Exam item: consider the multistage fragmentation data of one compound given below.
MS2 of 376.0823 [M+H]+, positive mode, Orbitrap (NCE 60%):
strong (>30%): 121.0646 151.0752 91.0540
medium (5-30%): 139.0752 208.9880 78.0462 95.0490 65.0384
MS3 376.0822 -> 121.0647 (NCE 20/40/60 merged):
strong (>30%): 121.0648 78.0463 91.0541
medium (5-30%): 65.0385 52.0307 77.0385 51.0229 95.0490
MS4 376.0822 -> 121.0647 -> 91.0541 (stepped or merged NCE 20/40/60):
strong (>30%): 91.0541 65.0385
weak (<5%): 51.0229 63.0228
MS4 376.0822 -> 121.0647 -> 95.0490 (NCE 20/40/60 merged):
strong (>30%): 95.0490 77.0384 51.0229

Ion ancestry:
C16H17F3NO4S+ -(C8H8F3NO3S)-> C8H9O+ -(CH2O)-> C7H7+
C16H17F3NO4S+ -(C8H8F3NO3S)-> C8H9O+ -(C2H2)-> C6H7O+
MolecularFormula:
C16H16F3NO4S
Deduced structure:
COc1ccc(CN[S+]([O-])c2ccc(OC(F)(F)F)cc2)c(OC)c1
